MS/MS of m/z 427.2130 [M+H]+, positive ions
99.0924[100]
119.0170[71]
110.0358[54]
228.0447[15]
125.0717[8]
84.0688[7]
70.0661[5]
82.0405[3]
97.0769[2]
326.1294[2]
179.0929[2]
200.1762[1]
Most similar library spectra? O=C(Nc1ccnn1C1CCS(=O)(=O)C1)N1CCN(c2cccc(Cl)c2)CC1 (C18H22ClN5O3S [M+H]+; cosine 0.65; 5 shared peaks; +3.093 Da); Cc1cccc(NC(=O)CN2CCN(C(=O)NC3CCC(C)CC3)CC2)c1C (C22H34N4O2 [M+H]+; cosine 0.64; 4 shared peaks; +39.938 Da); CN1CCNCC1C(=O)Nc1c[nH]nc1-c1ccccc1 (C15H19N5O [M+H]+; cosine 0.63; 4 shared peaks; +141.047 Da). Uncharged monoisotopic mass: 426.2049. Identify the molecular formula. C18H30N6O4S. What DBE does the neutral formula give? 7. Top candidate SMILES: CCN(CC)C(=O)CN1CCN(C(=O)Nc2ccnn2C2CCS(=O)(=O)C2)CC1. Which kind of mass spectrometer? Bruker timsTOF Pro 2. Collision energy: 60 eV. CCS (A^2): 199.8.
